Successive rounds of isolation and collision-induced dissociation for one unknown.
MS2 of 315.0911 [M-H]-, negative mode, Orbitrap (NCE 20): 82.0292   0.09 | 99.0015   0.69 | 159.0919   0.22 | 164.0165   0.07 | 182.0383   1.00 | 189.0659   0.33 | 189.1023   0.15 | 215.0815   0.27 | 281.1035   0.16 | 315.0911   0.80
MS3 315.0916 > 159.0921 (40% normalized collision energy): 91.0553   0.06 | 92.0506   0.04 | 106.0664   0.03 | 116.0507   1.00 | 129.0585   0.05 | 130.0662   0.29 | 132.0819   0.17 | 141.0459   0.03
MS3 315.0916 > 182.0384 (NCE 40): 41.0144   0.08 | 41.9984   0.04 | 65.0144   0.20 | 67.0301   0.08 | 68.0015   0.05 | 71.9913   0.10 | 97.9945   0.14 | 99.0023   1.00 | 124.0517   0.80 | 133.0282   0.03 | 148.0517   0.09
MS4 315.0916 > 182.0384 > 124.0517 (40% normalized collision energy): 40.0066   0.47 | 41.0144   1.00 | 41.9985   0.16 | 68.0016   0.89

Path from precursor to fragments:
C15H15N4O2S- -(C5H4N2O2S)-> C10H11N2-
C15H15N4O2S- -(C8H7NO)-> C7H8N3OS- -(C2H2S)-> C5H6N3O-
Neutral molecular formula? C15H16N4O2S. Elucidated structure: Cc1ccccc1NC(=O)N1CCN(c2nccs2)C(=O)C1. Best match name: N-(2-methylphenyl)-3-oxo-4-(1,3-thiazol-2-yl)piperazine-1-carboxamide.
